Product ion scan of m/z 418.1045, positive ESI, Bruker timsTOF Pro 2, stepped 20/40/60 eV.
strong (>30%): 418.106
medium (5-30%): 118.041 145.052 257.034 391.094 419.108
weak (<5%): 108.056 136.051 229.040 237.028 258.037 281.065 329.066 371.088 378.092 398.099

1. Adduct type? [M+H]+
2. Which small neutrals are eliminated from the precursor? FH (hydrogen fluoride) to 398.099
3. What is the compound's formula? C18H11F4N7O
4. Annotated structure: c1nn(-c2ccccc2F)c(C(F)(F)F)c1C(=O)Nc1ccc(-n2nccn2)nc1
